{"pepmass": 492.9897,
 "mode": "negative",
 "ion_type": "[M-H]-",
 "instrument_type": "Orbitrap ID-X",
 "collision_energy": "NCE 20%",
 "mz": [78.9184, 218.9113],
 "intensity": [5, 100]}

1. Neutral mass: 493.9970
2. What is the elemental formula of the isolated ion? C20H18BrN2O4S2-
3. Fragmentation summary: 218.9113 C6H4BrO2S-, 78.9184 Br-
4. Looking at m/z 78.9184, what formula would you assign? Br-
5. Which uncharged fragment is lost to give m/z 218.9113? C14H14N2O2S
6. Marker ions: 78.9184 = bromide
7. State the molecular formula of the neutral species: C20H19BrN2O4S2
8. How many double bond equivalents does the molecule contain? 12
9. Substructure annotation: methoxy; sulfonamide; thioether; benzene ring; furan; aryl bromide
10. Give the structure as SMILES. c1cc(Br)ccc1S(=O)(=O)NN=Cc1ccc(OC)c(CSCc2ccco2)c1
